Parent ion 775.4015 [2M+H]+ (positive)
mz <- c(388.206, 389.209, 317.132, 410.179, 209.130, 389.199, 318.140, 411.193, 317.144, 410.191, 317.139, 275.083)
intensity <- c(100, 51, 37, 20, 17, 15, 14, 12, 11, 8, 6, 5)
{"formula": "C21H29N3O2S", "precursor_ion": "C42H59N6O4S2+", "fragments": "317.132 C17H21N2O2S+", "smiles": "CC1CCN(C(=O)C2CCN(C(=O)N3CCCC3)CC2)c2ccccc2S1", "instrument": "Bruker timsTOF Pro 2", "collision_energy": "stepped 20/40/60 eV", "ccs": "268.7"}
